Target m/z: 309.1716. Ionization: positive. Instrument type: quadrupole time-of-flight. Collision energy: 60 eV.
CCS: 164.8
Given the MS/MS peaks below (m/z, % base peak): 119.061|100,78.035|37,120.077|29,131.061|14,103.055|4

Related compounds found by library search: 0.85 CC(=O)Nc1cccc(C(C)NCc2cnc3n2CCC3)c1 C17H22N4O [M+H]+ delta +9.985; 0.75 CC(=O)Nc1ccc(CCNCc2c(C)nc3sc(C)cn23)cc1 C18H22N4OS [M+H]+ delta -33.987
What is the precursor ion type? [M+H]+
Which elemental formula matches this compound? C18H20N4O
Putative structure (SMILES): CC(=O)Nc1cccc(C(C)NCc2cnc3ccccn23)c1
Exam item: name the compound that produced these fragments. N-(3-{1-[({imidazo[1,2-a]pyridin-3-yl}methyl)amino]ethyl}phenyl)acetamide
